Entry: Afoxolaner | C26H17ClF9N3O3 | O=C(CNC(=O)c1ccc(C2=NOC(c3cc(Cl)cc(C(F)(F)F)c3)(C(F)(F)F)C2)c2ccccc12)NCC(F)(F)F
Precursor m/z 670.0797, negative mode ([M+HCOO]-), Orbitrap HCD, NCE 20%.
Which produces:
mz,intensity
624.0715,100
604.0655,23
554.0699,3
